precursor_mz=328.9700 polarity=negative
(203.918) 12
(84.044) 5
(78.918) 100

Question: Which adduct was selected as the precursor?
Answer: [M-H]-
Question: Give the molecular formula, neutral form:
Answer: C12H12BrClN2O2
Question: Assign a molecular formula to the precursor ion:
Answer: C12H11BrClN2O2-
Question: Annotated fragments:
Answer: 84.044 C4H6NO-, 78.918 Br-
Question: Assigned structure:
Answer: CN1CC(C(=O)Nc2ccc(Br)c(Cl)c2)CC1=O
Question: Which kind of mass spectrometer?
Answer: Bruker timsTOF Pro 2
Question: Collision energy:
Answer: 60 eV
Question: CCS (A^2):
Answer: 177.0
